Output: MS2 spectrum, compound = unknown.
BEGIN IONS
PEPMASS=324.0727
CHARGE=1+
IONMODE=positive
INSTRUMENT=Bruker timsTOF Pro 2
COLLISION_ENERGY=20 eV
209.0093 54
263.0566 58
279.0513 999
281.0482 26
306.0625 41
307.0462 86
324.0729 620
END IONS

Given [M+H]+, one obtains M = 324.0727 - 1.0073 = 323.0654 Da.
Tolerance 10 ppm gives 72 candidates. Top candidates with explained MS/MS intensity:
C7H10F5N5O4 +0.4 ppm, 98%
C11H14FNO9 +0.5 ppm, 98%
C12H13ClF3N3O2 +1.8 ppm, 98%
The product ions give C12H13ClF3N3O2 and C7H10F5N5O4 the same support; formula: C12H13ClF3N3O2 (+1.8 ppm, RDBE 6).
My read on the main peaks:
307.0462 C12H11ClF3N2O2+, loss of ammonia (H3N)
306.0625 C12H12ClF3N3O+, loss of water (H2O)
279.0513 C11H11ClF3N2O+, loss of formamide (or NH3 + CO) (CH3NO)
263.0566 C11H11ClF3N2+, loss of CH3NO2
209.0093 C7H5ClF3N2+, loss of C5H9NO2
Annotated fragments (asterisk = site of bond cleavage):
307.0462 *C(=O)C1(O)CCCN(c2ncc(C(F)(F)F)cc2Cl)C1
306.0625 *C1(C(N)=O)CCCN(c2ncc(C(F)(F)F)cc2Cl)C1
279.0513 *C1(O)CCCN(c2ncc(C(F)(F)F)cc2Cl)C1
263.0566 *C1(*)CCCN(c2ncc(C(F)(F)F)cc2Cl)C1
Structure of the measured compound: 1-[3-chloro-5-(trifluoromethyl)pyridin-2-yl]-3-hydroxypiperidine-3-carboxamide, C12H13ClF3N3O2, NC(=O)C1(O)CCCN(c2ncc(C(F)(F)F)cc2Cl)C1.
WARNING: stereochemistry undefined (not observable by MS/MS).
